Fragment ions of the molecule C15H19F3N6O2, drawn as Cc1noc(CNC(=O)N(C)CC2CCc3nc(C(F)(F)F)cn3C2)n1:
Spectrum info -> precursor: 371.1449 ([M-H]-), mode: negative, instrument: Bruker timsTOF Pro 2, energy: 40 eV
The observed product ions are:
strong (>30%): 148.0251 232.1069 [C10H13F3N3-]
medium (5-30%): 97.0043 99.0210 129.0269 [C5H3F2N2-] 189.0655 [C8H8F3N2-]
weak (<5%): 129.0247 142.0405 202.0694
